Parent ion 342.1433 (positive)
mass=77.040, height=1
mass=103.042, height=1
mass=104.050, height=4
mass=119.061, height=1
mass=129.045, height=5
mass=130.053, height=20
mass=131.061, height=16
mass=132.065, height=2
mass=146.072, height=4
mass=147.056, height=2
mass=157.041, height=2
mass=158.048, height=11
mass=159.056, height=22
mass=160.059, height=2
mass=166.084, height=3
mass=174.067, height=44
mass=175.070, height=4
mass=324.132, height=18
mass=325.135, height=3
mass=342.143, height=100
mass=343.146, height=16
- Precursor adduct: [M+H]+
- Possible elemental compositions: C11H21F6N3S (0.0 ppm), C16H18F3N3O2 (+2.7 ppm), C18H25ClFNS (-5.9 ppm); 57 CHNOPSFCl formulas within 10 ppm
- Which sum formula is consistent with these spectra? C16H18F3N3O2
- Key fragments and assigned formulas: 174.067 C9H8N3O+, 159.056 C9H7N2O+, 130.053 C8H6N2+
- Structure, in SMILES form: c1cc2[nH]c(CO)nc2cc1C(=O)NC1CCC(C(F)(F)F)CC1
- Instrument: Bruker timsTOF Pro 2
- Energy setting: stepped 20/40/60 eV
- CCS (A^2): 191.6
